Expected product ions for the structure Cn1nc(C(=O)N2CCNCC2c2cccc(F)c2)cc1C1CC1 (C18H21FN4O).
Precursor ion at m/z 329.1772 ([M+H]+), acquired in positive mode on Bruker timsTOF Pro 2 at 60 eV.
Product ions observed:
77.039,4 80.050,30 81.046,8 94.066,14 95.062,4 105.046,3 109.045,12 121.077,4 148.056,4 149.072,100 192.114,3
CCS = 188.6
